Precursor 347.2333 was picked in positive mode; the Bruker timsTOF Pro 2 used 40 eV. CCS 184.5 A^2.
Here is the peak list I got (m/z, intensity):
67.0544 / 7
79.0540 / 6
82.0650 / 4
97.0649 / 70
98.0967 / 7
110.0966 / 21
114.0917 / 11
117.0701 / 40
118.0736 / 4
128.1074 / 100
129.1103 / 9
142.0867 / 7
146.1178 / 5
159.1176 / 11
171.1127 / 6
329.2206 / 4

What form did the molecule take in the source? [M+H]+. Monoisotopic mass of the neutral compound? 346.2256. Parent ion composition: C20H31N2O3+. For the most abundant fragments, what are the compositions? 159.1176 C12H15+; 142.0867 C7H12NO2+; 128.1074 C7H14NO+; 117.0701 C9H9+; 114.0917 C6H12NO+; 110.0966 C7H12N+; 98.0967 C6H12N+; 97.0649 C6H9O+. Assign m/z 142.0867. C7H12NO2+. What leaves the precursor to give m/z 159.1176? C8H16N2O3. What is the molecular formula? C20H30N2O3. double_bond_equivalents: 7. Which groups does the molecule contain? alcohol; urea; benzene ring. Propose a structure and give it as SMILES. CN(CC1(O)CCOCC1)C(=O)NCC1(C)CCCc2ccccc21.
